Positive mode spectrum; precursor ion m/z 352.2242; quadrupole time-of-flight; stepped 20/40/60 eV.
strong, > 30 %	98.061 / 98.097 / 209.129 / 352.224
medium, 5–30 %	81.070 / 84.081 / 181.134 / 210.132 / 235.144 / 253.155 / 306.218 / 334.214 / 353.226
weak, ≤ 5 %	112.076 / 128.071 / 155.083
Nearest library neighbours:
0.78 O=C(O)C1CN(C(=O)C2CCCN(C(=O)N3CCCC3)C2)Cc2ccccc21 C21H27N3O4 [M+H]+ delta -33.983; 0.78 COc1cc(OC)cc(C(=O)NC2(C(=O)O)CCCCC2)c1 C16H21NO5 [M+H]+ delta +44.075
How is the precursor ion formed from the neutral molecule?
[M+H]+
Which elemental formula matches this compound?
C18H29N3O4
Give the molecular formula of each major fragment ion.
209.129 C11H17N2O2+, 98.097 C6H12N+, 98.061 C5H8NO+
Hallmark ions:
84.081 = tetrahydropyridinium (piperidine type)
Identify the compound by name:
1-[1-(pyrrolidine-1-carbonyl)piperidine-3-amido]cyclohexane-1-carboxylic acid
Canonical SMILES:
O=C(NC1(C(=O)O)CCCCC1)C1CCCN(C(=O)N2CCCC2)C1
